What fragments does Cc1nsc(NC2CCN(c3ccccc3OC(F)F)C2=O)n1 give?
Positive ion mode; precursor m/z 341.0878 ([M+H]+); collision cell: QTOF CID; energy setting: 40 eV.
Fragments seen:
172.057	73
159.068	83
158.060	90
154.044	717
152.051	999
142.044	263
132.045	140
126.013	63
124.056	188
120.045	61
113.017	163
101.017	154
Ion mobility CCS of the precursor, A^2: 170.7
